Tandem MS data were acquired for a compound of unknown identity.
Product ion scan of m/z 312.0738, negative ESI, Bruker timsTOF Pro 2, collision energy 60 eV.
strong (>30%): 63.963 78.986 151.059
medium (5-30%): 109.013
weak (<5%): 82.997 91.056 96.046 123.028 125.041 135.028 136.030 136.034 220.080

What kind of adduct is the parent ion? [M-H]-. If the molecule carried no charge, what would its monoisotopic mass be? 313.0806. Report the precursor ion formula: C14H18NO3S2-. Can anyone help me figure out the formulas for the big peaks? 151.059 C9H11S-; 136.034 C8H8S-; 109.013 C6H5S-; 78.986 CH3O2S-; 63.963 O2S-. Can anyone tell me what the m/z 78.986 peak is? CH3O2S-. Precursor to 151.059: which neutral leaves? C5H7NO3S. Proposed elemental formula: C14H19NO3S2. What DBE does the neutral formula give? 6. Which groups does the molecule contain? amide; thiophene. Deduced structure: O=C(NC1CCS(=O)(=O)C1)c1csc2c1CCC(C)C2.
